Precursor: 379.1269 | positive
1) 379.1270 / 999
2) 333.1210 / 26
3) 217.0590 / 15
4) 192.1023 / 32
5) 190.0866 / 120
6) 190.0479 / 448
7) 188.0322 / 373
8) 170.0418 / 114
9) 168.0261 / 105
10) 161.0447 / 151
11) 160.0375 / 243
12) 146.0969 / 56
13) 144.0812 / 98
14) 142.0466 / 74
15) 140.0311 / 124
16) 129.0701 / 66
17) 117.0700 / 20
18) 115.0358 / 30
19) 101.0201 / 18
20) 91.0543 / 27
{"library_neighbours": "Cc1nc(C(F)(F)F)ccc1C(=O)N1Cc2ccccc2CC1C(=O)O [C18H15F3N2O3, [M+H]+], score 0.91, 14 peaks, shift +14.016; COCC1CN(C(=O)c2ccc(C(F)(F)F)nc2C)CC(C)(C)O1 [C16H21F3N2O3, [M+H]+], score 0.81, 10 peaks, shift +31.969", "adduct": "[M+H]+", "neutral_mass": "378.1191", "formula": "C19H17F3N2O3", "groups": "carboxylic acid; amide; benzene ring; pyridine; pyrrolidine; trifluoromethyl", "smiles": "Cc1nc(C(F)(F)F)ccc1C(=O)N1C(C(=O)O)CCC1c1ccccc1", "instrument": "Bruker timsTOF Pro 2", "collision_energy": "20/40/60 eV combined", "ccs": "178.3"}
